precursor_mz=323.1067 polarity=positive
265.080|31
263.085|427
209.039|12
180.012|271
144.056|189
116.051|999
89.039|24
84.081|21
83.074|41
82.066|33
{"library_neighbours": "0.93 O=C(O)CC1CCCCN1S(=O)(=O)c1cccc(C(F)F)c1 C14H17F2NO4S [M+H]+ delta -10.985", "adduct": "[M+H]+", "formula": "C15H18N2O4S", "fragments": "263.085 C13H15N2O2S+; 180.012 C8H6NO2S+; 116.051 C8H6N+", "groups": "carboxylic acid, nitrile, sulfonamide, benzene ring, piperidine", "smiles": "N#CCc1cccc(S(=O)(=O)N2CCCCC2CC(=O)O)c1", "name": "2-{1-[3-(cyanomethyl)benzenesulfonyl]piperidin-2-yl}acetic acid", "instrument": "Bruker timsTOF Pro 2", "collision_energy": "40 eV", "ccs": "163.3"}
